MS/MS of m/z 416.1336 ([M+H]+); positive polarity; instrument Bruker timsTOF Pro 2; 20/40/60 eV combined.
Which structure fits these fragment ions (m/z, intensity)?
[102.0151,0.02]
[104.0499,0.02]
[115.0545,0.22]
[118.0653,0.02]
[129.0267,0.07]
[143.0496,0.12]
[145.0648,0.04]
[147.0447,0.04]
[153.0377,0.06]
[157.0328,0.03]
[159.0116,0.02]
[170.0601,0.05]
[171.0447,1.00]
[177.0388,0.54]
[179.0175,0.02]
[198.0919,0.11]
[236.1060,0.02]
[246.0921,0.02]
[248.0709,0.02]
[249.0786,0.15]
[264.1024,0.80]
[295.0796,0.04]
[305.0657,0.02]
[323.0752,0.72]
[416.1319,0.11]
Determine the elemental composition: C20H16F3N5O2
Key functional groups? amide, phenol, aniline nitrogen, benzene ring, trifluoromethyl
What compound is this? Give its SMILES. CC1=C(C(=O)Nc2ccccc2)C(c2cccc(O)c2)n2nc(C(F)(F)F)nc2N1
Library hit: 7-(3-hydroxyphenyl)-5-methyl-N-phenyl-2-(trifluoromethyl)-4H,7H-[1,2,4]triazolo[1,5-a]pyrimidine-6-carboxamide
